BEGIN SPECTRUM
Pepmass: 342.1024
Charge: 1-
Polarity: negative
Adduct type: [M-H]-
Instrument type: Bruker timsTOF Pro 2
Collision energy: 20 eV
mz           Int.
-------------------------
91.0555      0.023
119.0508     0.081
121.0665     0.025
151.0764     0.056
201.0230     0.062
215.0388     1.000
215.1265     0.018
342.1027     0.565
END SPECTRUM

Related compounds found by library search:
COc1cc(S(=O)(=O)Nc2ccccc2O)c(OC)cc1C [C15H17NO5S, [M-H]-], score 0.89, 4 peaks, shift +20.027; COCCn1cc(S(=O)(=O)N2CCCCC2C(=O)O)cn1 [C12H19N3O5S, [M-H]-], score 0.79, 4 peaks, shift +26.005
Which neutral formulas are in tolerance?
C10H16F3N5O5 (-2.0 ppm), C15H21NO6S (+2.1 ppm), C16H14F5N3 (-3.2 ppm), C12H19F2NO8 (+5.3 ppm), C21H14FN3O (-7.0 ppm); 69 CHNOPSFCl formulas within 10 ppm
Elemental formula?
C15H21NO6S
Which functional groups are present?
carboxylic acid, methoxy, sulfonamide, benzene ring, piperidine
Annotated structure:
COCc1ccc(OC)c(S(=O)(=O)N2CCCCC2C(=O)O)c1
